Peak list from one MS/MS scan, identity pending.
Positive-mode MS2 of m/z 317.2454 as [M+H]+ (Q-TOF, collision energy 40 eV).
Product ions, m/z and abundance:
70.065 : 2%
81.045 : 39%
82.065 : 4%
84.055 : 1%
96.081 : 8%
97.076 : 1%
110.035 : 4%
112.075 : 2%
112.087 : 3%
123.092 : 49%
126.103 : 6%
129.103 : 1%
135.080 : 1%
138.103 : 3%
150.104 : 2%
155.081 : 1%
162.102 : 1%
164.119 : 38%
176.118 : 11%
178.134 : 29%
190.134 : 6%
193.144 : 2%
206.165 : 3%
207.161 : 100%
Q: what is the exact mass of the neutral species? 316.2375
Which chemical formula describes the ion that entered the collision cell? C17H29N6+
Give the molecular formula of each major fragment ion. 207.161 C11H19N4+; 123.092 C7H11N2+; 81.045 C4H5N2+
Can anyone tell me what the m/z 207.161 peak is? C11H19N4+
What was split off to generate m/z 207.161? C6H10N2
Which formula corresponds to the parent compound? C17H28N6
Total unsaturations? 7
Which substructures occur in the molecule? tertiary amine, piperidine, imidazole
Predicted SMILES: CC(C)c1nc(C2CCCCN2Cc2nccn2C(C)C)n[nH]1
